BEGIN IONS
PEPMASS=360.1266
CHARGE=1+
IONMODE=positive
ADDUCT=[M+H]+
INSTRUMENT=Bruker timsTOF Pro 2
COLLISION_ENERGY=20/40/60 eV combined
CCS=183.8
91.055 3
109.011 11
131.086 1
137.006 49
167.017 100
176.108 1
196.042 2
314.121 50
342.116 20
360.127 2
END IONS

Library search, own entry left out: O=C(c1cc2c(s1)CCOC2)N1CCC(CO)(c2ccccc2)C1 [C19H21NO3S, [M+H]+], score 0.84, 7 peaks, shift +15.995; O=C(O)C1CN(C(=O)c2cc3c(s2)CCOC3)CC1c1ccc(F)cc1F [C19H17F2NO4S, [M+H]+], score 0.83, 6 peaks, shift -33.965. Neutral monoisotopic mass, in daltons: 359.1191. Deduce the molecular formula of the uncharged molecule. C19H21NO4S. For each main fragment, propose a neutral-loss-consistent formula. 342.116 C19H20NO3S+, 314.121 C18H20NO2S+, 167.017 C8H7O2S+, 137.006 C7H5OS+, 109.011 C6H5S+. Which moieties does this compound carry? carboxylic acid, amide, benzene ring, thiophene. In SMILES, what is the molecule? C(C)C(CNC(=O)c1cc2c(s1)CCOC2)(C(=O)O)c1ccccc1.
